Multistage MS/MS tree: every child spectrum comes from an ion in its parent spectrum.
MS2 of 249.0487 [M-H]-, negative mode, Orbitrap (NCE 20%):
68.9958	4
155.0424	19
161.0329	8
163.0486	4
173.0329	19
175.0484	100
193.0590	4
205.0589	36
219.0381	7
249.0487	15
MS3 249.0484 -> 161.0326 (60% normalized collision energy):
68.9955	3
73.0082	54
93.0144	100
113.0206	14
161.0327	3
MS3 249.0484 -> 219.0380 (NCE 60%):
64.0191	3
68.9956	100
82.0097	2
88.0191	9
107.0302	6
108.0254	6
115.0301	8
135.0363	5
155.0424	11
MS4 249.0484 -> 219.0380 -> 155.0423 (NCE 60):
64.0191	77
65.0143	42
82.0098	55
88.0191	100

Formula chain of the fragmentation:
C9H8F3N2O3- -(C3H4O3)-> C6H4F3N2-
C9H8F3N2O3- -(CH2O)-> C8H6F3N2O2- -(CHFO2)-> C7H5F2N2-
1. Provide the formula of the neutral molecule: C9H9F3N2O3
2. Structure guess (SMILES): FC(F)(F)c1nn(CC(=O)O)c2c1COCC2
